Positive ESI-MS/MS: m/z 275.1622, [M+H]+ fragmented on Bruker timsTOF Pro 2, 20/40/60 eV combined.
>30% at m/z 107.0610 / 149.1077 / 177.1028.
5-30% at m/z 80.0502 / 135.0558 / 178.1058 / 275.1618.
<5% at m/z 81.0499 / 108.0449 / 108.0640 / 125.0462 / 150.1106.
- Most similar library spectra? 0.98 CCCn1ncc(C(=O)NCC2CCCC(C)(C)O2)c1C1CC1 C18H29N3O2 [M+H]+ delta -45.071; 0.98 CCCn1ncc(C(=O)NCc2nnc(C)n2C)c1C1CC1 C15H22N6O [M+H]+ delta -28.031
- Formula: C13H18N6O
- Degree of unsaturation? 8
- Inferred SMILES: CCCn1ncc(C(=O)Nc2nncn2C)c1C1CC1
